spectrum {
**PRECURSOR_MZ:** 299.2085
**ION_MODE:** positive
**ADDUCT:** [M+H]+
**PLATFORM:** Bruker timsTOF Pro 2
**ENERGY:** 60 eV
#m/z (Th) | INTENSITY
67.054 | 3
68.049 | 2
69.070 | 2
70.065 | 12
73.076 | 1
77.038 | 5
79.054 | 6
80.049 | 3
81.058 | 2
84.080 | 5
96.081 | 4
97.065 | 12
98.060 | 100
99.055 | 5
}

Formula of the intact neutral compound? C14H26N4O3
Product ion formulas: 99.055 C4H7N2O+, 98.060 C5H8NO+, 97.065 C6H9O+, 96.081 C6H10N+, 84.080 C5H10N+, 79.054 C6H7+, 77.038 C6H5+, 70.065 C4H8N+
What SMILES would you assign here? CN1CC(NC(=O)NCC2(N(C)C)CCOCC2)CC1=O
